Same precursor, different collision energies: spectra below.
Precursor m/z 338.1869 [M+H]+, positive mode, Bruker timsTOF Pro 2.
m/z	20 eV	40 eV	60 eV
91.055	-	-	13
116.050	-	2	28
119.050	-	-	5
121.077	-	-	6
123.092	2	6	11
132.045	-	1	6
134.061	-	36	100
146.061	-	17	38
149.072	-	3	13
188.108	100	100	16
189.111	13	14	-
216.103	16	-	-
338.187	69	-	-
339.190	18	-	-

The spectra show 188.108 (C12H14NO+) as the strongest signal at low energy, with 134.061 (C8H8NO+) taking its place at high energy.
Q: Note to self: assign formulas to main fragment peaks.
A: 216.103 C13H14NO2+; 188.108 C12H14NO+; 149.072 C8H9N2O+; 146.061 C9H8NO+; 134.061 C8H8NO+; 123.092 C7H11N2+; 116.050 C8H6N+; 91.055 C7H7+
Q: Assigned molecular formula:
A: C20H23N3O2
Q: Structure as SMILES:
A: Cc1ccnc(C)c1NC(=O)C(C(C)C)N1Cc2ccccc2C1=O
